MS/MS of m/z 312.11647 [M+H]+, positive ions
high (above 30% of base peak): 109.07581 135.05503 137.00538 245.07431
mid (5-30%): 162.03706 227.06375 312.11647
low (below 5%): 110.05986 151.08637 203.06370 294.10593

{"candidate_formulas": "C17H17N3OS (-0.1 ppm), C11H16F3N3O4 (-0.3 ppm), C10H14FN9S (+4.8 ppm); 18 CHNOPSFCl formulas within 5 ppm", "formula": "C17H17N3OS", "fragments": "245.07431 C13H13N2OS+; 227.06375 C13H11N2S+; 203.06370 C11H11N2S+; 162.03706 C9H8NS+; 137.00538 C7H5OS+; 135.05503 C7H7N2O+; 109.07581 C6H9N2+", "rdbe": "11", "smiles": "O=C(CC(c1ccsc1)n1cccc1)NCc1ccccn1", "name": "EiM08-39258", "instrument": "Orbitrap ID-X", "collision_energy": "NCE 20"}
